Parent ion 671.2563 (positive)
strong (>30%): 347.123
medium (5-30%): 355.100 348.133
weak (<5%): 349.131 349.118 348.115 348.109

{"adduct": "[2M+Na]+", "neutral_mass": "324.1335", "formula": "C16H16N6O2", "instrument": "Bruker timsTOF Pro 2", "collision_energy": "stepped 20/40 eV", "ccs": "270.1"}
